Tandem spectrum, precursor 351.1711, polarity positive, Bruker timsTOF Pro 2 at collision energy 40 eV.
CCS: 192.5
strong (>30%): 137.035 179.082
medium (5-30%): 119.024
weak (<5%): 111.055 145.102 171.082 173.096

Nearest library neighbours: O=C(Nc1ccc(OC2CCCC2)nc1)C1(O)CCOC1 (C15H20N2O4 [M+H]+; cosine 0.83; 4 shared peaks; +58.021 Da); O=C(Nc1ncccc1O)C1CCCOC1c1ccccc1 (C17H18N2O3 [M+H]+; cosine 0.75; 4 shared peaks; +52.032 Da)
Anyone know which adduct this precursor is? [M+H]+
Possible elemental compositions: C13H24ClFN6O2 (+1.4 ppm), C21H22N2O3 (+2.2 ppm), C19H27O4P (-2.5 ppm), C16H23ClN6O (+4.7 ppm); 55 CHNOPSFCl formulas within 10 ppm
Chemical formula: C21H22N2O3
Formula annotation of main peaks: 179.082 C9H11N2O2+, 137.035 C6H5N2O2+, 119.024 C6H3N2O+
Give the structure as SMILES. CCCn1cc(NC(=O)Cc2coc3cc4c(cc23)CCC4)ccc1=O
Can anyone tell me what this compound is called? 2-{5H,6H,7H-indeno[5,6-b]furan-3-yl}-N-(6-oxo-1-propyl-1,6-dihydropyridin-3-yl)acetamide
